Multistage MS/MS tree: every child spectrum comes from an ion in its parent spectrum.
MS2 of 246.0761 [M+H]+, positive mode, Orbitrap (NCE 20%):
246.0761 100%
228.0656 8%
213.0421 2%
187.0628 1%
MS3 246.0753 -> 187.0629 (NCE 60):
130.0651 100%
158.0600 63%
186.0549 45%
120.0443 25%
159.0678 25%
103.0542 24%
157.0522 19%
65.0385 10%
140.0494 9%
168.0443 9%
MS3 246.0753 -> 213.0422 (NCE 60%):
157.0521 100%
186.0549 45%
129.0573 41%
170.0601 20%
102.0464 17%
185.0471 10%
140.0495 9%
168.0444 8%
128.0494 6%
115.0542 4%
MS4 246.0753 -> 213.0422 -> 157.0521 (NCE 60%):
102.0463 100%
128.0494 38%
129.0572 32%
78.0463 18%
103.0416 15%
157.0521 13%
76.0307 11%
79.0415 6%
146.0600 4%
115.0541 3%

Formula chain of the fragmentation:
C13H12NO4+ -(C2H3O2)-> C11H9NO2+
C13H12NO4+ -(CH5O)-> C12H7NO3+ -(C2O2)-> C10H7NO+
formula: C13H11NO4
smiles: COc1ccccc1-n1cc(C(=O)O)ccc1=O
name: 1-(2-methoxyphenyl)-6-oxo-1,6-dihydropyridine-3-carboxylic acid
